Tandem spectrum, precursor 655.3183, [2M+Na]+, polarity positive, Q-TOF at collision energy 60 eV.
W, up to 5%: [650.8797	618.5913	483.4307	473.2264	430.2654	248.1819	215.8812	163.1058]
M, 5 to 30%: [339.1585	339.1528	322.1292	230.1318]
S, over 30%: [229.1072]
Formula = C15H20N6O2
Precursor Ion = C30H40N12NaO4+
Smiles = n1c(C2CC2)noc1CN1CCCC(c2cc(C(N)=O)[nH]n2)C1
